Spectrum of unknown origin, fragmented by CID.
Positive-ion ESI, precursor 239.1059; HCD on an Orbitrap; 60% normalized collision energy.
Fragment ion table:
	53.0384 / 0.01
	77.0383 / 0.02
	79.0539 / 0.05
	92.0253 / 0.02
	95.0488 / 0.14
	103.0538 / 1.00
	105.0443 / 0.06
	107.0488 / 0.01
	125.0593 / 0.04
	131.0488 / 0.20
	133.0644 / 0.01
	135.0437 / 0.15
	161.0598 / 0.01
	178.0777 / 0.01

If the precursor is [M+H]+, then M = 239.1059 - 1.0073 = 238.0986 Da.
Within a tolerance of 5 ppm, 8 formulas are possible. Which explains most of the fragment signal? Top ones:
C6H12F2N6O2 -1.5 ppm, 94%
C16H14O2 -3.2 ppm, 95%
C7H16FN4O2P -3.6 ppm, 94%
Best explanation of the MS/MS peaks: C16H14O2 (-3.2 ppm, RDBE 10).
Sub-formulas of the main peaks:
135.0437 C8H7O2+, loss of C8H8; methylenedioxybenzyl or methoxybenzoyl
131.0488 C9H7O+, loss of C7H8O
103.0538 C8H7+, loss of C8H8O2
95.0488 C6H7O+, loss of C10H8O
79.0539 C6H7+, loss of C10H8O2
Substructures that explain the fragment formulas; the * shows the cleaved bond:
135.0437 *C(=O)c1ccc(OC)cc1
131.0488 *C(=O)C=Cc1ccccc1
103.0538 *C=Cc1ccccc1
95.0488 *Oc1ccc(*)cc1
Identity: 4'-Methoxychalcone, C16H14O2, structure O(C)c1ccc(C(=O)C=Cc2ccccc2)cc1.
